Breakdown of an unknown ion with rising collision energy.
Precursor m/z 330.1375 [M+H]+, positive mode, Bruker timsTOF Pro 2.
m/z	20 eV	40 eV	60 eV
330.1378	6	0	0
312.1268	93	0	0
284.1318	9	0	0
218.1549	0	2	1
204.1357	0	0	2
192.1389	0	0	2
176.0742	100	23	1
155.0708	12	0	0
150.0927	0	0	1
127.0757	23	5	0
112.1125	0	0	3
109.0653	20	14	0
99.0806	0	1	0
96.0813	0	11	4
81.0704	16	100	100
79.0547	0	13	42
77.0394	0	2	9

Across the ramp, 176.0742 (C7H14NO2S+) is the base peak at the low end and 81.0704 (C6H9+) at the high end.
Which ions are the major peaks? 312.1268 C15H22NO4S+, 176.0742 C7H14NO2S+, 155.0708 C8H11O3+, 127.0757 C7H11O2+, 109.0653 C7H9O+, 96.0813 C6H10N+, 81.0704 C6H9+, 79.0547 C6H7+. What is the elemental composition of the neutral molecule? C15H23NO5S. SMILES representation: C=CCN(C(=O)C1CCC(C(=O)O)CC1)C1CCS(=O)(=O)C1.
